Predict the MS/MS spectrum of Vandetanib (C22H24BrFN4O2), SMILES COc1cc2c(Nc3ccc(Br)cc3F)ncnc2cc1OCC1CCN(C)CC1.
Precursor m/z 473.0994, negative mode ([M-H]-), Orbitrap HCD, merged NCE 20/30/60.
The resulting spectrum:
High, over 30%: 473.0966 [C22H23BrFN4O2-] 453.0907 [C22H22BrN4O2-] 340.9785 [C15H8BrN3O2-] 325.9557 [C14H5BrN3O2-] 297.9609 269.9662 78.9185 [Br-]
Mid, 5 to 30%: 311.9764 [C14H7BrN3O-]
